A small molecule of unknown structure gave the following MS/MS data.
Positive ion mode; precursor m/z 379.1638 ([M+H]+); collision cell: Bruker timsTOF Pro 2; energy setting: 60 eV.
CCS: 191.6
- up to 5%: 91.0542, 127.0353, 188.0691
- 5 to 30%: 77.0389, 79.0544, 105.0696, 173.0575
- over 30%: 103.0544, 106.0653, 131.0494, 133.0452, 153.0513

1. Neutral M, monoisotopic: 378.1555
2. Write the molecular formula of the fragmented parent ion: C20H22F3N2O2+
3. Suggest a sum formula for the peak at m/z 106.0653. C7H8N+
4. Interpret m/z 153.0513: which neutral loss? C11H15FN2O2
5. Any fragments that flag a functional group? 77.0389 = phenyl
6. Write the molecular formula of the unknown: C20H21F3N2O2
7. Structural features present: amide; benzene ring; trifluoromethyl
8. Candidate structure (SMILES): c1ccc(C(F)(F)F)cc1C(C)NC(=O)CC(NC(C)=O)c1ccccc1
